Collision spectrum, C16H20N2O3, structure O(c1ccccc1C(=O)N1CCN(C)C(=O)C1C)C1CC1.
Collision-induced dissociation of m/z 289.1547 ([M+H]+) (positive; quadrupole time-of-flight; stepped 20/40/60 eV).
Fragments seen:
289.1549, 0.059
218.1181, 0.092
204.1022, 0.040
169.1339, 1.000
161.0601, 0.158
141.1390, 0.327
133.0652, 0.056
133.0290, 0.048
121.0287, 0.047
117.0703, 0.163
115.0547, 0.478
112.0760, 0.077
105.0703, 0.114
103.0547, 0.023
98.0969, 0.119
96.0810, 0.033
91.0548, 0.212
84.0810, 0.033
79.0548, 0.034
77.0391, 0.066
